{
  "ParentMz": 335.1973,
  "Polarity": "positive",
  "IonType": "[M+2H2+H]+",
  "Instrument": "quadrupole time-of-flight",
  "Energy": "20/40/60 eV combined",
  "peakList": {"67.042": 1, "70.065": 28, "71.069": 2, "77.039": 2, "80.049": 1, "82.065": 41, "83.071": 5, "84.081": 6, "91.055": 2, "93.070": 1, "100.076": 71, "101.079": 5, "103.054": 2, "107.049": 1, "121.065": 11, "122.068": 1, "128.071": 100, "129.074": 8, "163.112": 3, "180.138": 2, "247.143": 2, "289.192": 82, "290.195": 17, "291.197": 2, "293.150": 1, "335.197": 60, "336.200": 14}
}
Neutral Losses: CH2O2 (formic acid (or H2O + CO)) to 289.192
Formula: C18H22N2O4
Smiles: Cc1cccc2c(CCC(=O)N3CCOC(CC(=O)O)C3)c[nH]c12
